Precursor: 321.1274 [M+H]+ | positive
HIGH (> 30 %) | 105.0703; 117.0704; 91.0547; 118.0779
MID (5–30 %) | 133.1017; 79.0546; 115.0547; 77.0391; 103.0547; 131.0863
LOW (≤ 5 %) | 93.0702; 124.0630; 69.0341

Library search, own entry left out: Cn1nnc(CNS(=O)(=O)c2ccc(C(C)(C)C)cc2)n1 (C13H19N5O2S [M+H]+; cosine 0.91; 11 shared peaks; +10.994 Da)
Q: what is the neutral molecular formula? C16H20N2O3S
Canonical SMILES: O=S(=O)(Cc1ccc(C(C)C)cc1)Cc1nnc(C2CC2)o1
Instrument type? Bruker timsTOF Pro 2
CE: 60 eV
CCS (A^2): 171.1
